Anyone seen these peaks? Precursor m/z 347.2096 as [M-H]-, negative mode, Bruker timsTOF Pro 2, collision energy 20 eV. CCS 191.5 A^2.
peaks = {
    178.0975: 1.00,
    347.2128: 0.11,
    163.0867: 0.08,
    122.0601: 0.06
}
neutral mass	348.2161
precursor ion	C18H27N4O3-
formula	C18H28N4O3
smiles	CNC(=O)C1CN(C(=O)C2(CCOC)CCC2)CC1c1cnn(C)c1
